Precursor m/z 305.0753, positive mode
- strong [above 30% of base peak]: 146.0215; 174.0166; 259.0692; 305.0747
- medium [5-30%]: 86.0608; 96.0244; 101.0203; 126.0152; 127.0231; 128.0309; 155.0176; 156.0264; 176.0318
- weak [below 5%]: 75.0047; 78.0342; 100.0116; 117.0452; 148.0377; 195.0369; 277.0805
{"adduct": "[M+H]+", "formula": "C12H11F3N2O4", "fragments": "259.0692 C11H10F3N2O2+; 174.0166 C7H3F3NO+; 146.0215 C6H3F3N+", "smiles": "C(=O)(O)C1CN(C(=O)c2ccc(C(F)(F)F)nc2)CCO1", "instrument": "Bruker timsTOF Pro 2", "collision_energy": "20/40/60 eV combined", "ccs": "161.7"}
